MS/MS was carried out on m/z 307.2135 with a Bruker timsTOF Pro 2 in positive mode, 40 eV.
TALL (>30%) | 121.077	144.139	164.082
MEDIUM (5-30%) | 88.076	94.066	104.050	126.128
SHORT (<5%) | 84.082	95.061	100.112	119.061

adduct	[M+H]+
formula	C16H26N4O2
precursor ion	C16H27N4O2+
fragments	164.082 C8H10N3O+, 144.139 C8H18NO+, 121.077 C7H9N2+
smiles	CC(C)C1CN(C(=O)NC2CCc3[nH]cnc3C2)CCCO1
